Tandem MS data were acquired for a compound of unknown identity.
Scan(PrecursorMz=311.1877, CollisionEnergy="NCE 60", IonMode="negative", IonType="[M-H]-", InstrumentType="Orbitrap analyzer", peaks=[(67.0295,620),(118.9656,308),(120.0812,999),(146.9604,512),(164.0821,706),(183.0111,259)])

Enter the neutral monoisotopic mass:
312.1950
Can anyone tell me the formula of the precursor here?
C18H23N4O-
Main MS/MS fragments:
120.0812 C8H10N-
What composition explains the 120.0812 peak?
C8H10N-
Seeing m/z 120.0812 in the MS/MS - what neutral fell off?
C10H13N3O
Give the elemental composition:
C18H24N4O
From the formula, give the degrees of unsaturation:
9
What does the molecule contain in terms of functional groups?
aniline nitrogen, benzene ring, piperazine, pyrimidine
Write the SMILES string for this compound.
Cc1ccc(C)c(N2CCN(c3nc(=O)c(C)c(C)[nH]3)CC2)c1
